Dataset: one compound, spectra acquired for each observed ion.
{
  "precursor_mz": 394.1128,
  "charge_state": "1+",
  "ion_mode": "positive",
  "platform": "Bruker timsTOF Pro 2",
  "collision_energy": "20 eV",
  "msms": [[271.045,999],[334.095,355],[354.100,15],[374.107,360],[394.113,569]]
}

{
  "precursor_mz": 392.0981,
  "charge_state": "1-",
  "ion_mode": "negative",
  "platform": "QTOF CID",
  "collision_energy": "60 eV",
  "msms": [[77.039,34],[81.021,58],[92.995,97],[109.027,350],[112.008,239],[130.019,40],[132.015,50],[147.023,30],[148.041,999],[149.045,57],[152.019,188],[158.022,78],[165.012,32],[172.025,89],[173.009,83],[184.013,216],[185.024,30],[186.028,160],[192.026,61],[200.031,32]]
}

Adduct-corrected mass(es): 393.1055 from 394.1128 as [M+H]+; 393.1054 from 392.0981 as [M-H]-.
Question: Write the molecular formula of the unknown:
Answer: C17H14F3N5O3
Question: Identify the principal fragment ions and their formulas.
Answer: from the [M+H]+ precursor, 374.107 C17H14F2N5O3+; 334.095 C17H12N5O3+; 271.045 C10H6F3N4O2+
Question: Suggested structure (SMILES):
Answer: COc1ccc(-n2ncc(C(=O)Nc3cc(C)ccc3O)c2C(F)(F)F)nn1
